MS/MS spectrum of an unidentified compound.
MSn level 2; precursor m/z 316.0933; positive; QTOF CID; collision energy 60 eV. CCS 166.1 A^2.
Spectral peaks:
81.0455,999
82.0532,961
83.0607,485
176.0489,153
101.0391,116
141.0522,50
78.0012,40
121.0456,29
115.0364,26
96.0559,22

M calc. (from [M+H]+): 316.0933 - 1.0073 = 315.0860 Da
formula_candidates=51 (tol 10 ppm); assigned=C13H15F2N3O2S; error=+2.3 ppm; rdbe=7
What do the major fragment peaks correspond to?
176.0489 C5H10N3O2S+, loss of C8H6F2
141.0522 C8H7F2+, loss of C5H9N3O2S
101.0391 C8H5+, loss of C5H11F2N3O2S
83.0607 C4H7N2+, loss of C9H9F2NO2S
82.0532 C4H6N2+, loss of C9H10F2NO2S
Our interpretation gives N-[1-(3,4-difluorophenyl)ethyl]-N,1-dimethyl-1H-imidazole-4-sulfonamide (C13H15F2N3O2S): CC(c1ccc(F)c(F)c1)N(C)S(=O)(=O)c1cn(C)cn1
